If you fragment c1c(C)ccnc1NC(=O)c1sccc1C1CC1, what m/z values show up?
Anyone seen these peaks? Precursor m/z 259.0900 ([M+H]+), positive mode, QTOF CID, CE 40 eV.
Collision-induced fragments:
77.039/7 = C6H5+,79.055/15,92.050/11 = C6H6N+,97.012/3 = C5H5S+,123.027/100 = C7H7S+,135.056/3 = C7H7N2O+,151.022/7 = C8H7OS+,241.080/3 = C14H13N2S+
